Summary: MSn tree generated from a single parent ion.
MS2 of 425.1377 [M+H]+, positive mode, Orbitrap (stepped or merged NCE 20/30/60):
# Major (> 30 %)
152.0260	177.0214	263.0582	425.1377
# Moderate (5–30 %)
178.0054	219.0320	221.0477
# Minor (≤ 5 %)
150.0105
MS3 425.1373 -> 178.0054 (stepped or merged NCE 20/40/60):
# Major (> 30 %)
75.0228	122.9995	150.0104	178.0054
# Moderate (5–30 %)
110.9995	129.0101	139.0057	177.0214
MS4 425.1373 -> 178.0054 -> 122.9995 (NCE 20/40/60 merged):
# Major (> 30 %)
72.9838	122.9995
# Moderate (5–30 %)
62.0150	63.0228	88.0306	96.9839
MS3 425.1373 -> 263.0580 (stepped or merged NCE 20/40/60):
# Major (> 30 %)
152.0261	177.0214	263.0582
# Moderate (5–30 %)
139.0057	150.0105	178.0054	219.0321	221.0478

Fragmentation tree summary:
C22H22ClN4O3+ -(C13H17N3O2)-> C9H5ClNO+ -(C2HNO)-> C7H4Cl+
C22H22ClN4O3+ -(C9H10N2O)-> C13H12ClN2O2+
formula: C22H21ClN4O3
smiles: Cc1nn(CCNC(=O)c2c(-c3ccccc3Cl)noc2C)c(C)c1-c1ccco1
